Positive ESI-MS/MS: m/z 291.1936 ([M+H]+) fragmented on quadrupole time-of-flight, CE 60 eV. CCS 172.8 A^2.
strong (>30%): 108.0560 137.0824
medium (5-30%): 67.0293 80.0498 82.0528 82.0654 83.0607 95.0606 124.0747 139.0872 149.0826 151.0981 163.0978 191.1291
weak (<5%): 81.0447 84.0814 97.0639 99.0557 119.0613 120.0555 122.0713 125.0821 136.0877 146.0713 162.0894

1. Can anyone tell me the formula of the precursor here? C14H23N6O+
2. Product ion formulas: 163.0978 C8H11N4+; 139.0872 C7H11N2O+; 137.0824 C6H9N4+; 108.0560 C5H6N3+; 95.0606 C5H7N2+; 82.0654 C5H8N+; 80.0498 C5H6N+; 67.0293 C3H3N2+
3. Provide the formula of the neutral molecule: C14H22N6O
4. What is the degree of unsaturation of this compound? 7
5. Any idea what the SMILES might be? Cc1cc(N2CCC(N3CCN(C)C3=O)CC2)nc(N)n1
